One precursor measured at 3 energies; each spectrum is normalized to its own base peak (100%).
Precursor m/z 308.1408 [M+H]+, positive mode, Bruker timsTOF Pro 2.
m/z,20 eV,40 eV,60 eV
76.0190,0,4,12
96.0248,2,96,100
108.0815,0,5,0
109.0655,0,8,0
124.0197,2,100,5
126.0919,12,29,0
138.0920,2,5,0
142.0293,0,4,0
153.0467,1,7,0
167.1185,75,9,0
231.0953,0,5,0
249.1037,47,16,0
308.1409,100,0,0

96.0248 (C5H3FN+) becomes the base peak at high energy, while 308.1409 (C15H19FN3O3+) holds that role at low energy.
Fragments: 249.1037 C13H14FN2O2+; 167.1185 C9H15N2O+; 126.0919 C7H12NO+; 124.0197 C6H3FNO+; 96.0248 C5H3FN+
Formula: C15H18FN3O3
Smiles: CNC(=O)C12CCOCC1CN(C(=O)c1ccc(F)cn1)C2
